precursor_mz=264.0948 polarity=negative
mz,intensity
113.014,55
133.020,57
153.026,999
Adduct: [M-H]-
Candidate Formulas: C10H20ClN3OS (+1.9 ppm), C13H13F2N3O (-2.2 ppm), C6H10F3N9 (+3.6 ppm), C8H16FN5O2S (+4.5 ppm), C15H17ClFN (-4.8 ppm); 9 CHNOPSFCl formulas within 5 ppm
Formula: C13H13F2N3O
Fragments: 153.026 C7H3F2N2-, 133.020 C7H2FN2-, 113.014 C7HN2-
Rdbe: 8
Smiles: O=C(CCn1cnc2cc(F)c(F)cc21)NC1CC1
Instrument: Orbitrap ID-X
Collision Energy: NCE 60%
